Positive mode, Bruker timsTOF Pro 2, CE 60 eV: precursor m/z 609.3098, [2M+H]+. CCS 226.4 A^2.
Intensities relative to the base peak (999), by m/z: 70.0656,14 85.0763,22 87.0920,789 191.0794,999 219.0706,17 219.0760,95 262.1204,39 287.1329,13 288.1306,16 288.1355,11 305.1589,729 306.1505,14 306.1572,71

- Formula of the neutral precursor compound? C13H19F3N4O
- Assign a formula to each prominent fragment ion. 305.1589 C13H20F3N4O+, 191.0794 C8H10F3N2+, 87.0920 C4H11N2+
- Sum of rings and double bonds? 5
- What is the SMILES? Cc1nn(CC(F)(F)F)c(C)c1CC(=O)N1CCNCC1
